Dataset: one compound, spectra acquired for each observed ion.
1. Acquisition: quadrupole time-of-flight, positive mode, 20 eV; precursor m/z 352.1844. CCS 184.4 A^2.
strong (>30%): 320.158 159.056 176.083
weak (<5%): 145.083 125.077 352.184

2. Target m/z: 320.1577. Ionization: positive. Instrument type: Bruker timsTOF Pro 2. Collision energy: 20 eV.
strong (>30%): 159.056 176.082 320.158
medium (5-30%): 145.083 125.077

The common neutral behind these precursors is 351.1771 from 352.1844 as [M+H]+, 351.1766 from 320.1577 as [M+H-CH3OH]+.
{"formula": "C18H23F2N3O2", "fragments": "from the [M+H]+ precursor, 320.158 C17H20F2N3O+; 145.083 C8H11F2+", "smiles": "COC1(CNC(=O)c2nn(C)c3ccccc23)CCC(C(F)F)CC1"}
